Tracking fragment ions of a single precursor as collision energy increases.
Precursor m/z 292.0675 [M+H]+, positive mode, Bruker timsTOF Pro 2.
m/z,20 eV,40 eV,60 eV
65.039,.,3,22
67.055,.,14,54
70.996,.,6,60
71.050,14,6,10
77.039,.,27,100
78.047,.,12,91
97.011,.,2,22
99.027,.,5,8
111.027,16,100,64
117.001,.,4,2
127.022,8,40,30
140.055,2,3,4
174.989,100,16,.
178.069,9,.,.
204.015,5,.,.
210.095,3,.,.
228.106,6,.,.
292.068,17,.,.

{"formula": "C11H17NO4S2", "smiles": "COCC1(O)CN(S(=O)(=O)c2cc(C)sc2C)C1", "name": "1-[(2,5-dimethylthiophen-3-yl)sulfonyl]-3-(methoxymethyl)azetidin-3-ol"}
